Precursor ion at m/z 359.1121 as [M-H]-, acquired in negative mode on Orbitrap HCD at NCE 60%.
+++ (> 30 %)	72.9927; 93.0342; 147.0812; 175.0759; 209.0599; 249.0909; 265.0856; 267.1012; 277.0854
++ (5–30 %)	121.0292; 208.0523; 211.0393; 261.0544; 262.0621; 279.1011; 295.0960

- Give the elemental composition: C19H20O7
- Likely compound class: Benzenoids / Tetralins
- What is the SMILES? CC1CC(=O)C2C(O)(C1)CC(O)C13OC21C(=O)c1cccc(O)c1C3O
